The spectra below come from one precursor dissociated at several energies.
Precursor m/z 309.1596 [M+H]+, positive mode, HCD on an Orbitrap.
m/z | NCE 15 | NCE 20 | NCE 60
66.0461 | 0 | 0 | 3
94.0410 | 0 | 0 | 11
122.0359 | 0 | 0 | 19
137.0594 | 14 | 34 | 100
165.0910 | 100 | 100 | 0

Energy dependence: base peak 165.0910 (C10H13O2+) at low CE -> 137.0594 (C8H9O2+) at high CE.
1. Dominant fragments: 165.0910 C10H13O2+, 137.0594 C8H9O2+, 122.0359 C7H6O2+, 94.0410 C6H6O+
2. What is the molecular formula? C19H20N2O2
3. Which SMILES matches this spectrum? CCOc1ccc(CNc2cccc3cccnc23)cc1OC
4. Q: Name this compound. N-[(4-ethoxy-3-methoxyphenyl)methyl]quinolin-8-amine
